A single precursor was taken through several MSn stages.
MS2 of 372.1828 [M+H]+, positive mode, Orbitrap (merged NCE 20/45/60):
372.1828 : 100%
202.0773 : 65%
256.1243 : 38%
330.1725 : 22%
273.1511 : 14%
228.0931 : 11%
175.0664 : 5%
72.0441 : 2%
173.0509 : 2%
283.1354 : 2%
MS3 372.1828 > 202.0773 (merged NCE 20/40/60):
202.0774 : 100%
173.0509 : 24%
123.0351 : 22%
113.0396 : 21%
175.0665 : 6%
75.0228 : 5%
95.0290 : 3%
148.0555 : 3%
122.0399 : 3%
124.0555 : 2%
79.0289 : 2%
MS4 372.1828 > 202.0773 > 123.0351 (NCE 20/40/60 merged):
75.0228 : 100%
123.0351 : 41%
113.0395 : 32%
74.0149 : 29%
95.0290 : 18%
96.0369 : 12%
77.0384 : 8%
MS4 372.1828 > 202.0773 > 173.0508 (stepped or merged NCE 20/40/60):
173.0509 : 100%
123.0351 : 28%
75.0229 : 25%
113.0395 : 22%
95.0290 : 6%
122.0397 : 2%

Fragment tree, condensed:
C19H23FN5O2+ -(C8H14N2O2)-> C11H9FN3+ -(CH3N)-> C10H6FN2+
{"formula": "C19H22FN5O2", "smiles": "CC(=O)NCC(=O)NC1CCN(c2ccc(-c3cccc(F)c3)nn2)CC1"}
